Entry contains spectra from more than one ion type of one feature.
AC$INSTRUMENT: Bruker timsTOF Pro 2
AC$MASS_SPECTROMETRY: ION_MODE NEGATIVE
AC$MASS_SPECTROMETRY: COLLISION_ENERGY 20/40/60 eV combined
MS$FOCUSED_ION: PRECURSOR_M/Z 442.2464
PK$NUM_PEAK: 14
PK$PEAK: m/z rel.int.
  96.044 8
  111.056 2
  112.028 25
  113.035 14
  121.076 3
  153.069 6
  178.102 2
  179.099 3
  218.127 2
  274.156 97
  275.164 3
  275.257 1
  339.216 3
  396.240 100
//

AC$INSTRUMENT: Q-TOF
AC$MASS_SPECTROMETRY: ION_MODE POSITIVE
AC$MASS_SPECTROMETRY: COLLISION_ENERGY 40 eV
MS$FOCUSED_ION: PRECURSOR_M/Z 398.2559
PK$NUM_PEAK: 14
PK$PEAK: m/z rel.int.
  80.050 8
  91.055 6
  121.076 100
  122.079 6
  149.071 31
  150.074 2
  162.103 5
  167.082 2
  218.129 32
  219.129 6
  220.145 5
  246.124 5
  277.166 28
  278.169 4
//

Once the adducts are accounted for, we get 397.2482 from 442.2464 as [M+HCOO]-; 397.2486 from 398.2559 as [M+H]+.
1. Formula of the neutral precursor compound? C22H31N5O2
2. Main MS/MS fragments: from the [M+H]+ precursor, 277.166 C14H21N4O2+, 218.129 C12H16N3O+, 149.071 C8H9N2O+, 121.076 C7H9N2+, 91.055 C7H7+
3. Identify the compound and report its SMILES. CNC(=O)CN(CC(C)N(C)Cc1ccccc1)C(=O)c1nc(C)c(C)nc1C
